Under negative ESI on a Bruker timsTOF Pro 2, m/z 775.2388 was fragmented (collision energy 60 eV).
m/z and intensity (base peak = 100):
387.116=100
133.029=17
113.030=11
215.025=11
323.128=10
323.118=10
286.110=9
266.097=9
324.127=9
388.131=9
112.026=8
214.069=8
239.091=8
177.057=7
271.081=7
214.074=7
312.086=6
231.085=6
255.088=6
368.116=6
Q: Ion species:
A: [2M-H]-
Q: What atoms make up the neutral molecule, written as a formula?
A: C20H18F2N2O4
Q: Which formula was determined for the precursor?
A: C40H35F4N4O8-
Q: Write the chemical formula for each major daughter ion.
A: 387.116 C20H17F2N2O4-
Q: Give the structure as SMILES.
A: CNC(=O)CN(Cc1ccc(C(F)F)cc1)C(=O)c1cccc2c1OC(=O)C2
